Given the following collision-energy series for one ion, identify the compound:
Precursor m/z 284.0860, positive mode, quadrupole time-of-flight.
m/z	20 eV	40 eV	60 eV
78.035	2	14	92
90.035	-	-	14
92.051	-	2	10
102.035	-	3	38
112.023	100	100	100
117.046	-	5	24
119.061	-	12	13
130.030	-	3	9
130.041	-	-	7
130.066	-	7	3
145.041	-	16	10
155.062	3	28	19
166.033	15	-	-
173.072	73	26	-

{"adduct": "[M+H]+", "fragments": "173.072 C10H9N2O+; 166.033 C8H8NOS+; 155.062 C10H7N2+; 145.041 C8H5N2O+; 119.061 C7H7N2+; 117.046 C7H5N2+; 112.023 C5H6NS+; 102.035 C7H4N+", "formula": "C15H13N3OS", "smiles": "N#Cc1ccccc1NC(=O)CCSc1ccccn1"}
